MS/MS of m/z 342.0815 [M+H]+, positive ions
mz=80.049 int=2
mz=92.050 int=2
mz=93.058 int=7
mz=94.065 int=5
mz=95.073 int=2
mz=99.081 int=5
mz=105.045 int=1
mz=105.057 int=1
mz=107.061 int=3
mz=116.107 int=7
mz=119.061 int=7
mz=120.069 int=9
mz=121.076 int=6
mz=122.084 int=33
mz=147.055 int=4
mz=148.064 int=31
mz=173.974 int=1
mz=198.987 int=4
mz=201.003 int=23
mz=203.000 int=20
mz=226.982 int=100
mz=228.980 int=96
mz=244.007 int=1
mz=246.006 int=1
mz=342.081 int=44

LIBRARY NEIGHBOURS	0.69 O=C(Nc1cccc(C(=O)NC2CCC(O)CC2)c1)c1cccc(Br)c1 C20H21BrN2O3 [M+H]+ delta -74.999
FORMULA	C14H20BrN3O2
SMILES	Cc1ncc(NC(=O)NC2(C)CCCOC2)c(C)c1Br
INSTRUMENT	Bruker timsTOF Pro 2
COLLISION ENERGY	20/40/60 eV combined
CCS	172.4
